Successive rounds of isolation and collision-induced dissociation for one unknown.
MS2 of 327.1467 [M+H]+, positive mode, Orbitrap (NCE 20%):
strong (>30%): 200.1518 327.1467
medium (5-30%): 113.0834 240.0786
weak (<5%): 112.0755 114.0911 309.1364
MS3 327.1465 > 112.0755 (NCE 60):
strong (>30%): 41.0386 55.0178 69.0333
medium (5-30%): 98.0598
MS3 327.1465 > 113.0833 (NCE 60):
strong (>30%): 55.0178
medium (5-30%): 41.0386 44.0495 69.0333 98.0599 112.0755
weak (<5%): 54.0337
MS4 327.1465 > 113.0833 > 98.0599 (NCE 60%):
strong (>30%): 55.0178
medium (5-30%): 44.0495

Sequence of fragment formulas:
C16H24ClN2O3+ -(C10H14ClNO2)-> C6H10NO+
C16H24ClN2O3+ -(C10H13ClNO2)-> C6H11NO+ -(CH3)-> C5H8NO+
- Formula: C16H23ClN2O3
- Can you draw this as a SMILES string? C1COCCN1CCNC(=O)C(C)(C)Oc1ccc(Cl)cc1
